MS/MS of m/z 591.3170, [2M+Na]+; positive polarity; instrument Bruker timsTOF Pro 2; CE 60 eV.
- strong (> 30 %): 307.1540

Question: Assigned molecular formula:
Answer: C16H20N4O
Question: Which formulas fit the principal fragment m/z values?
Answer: 307.1540 C16H20N4NaO+
